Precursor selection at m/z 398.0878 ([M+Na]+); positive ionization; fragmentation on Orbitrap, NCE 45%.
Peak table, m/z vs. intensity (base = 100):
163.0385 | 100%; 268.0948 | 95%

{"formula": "C18H18ClN3O4", "fragments": "268.0948 C14H15NNaO3+; 163.0385 C9H7O3+", "smiles": "C1C(Oc2ncc(Cl)cn2)CCCN1C(=O)c1ccccc1C(=O)OC"}
